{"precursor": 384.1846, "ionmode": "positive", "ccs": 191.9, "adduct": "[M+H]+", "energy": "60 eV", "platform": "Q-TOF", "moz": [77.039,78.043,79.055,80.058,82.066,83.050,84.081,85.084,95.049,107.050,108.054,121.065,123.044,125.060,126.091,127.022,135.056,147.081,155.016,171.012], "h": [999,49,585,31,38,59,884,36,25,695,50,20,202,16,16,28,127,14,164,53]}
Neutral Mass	383.1766
Candidate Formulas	C14H28Cl2FN7 (+1.6 ppm), C19H29NO5S (+1.8 ppm), C17H23F6N3 (-6.0 ppm), C13H27F2N7S2 (+9.3 ppm), C22H23F2N3O (-9.4 ppm); 62 CHNOPSFCl formulas within 10 ppm
Formula	C19H29NO5S
Smiles	Cc1cc(S(=O)(=O)N2CC(C)(C)OC3(CCOC3)C2)ccc1OC(C)C
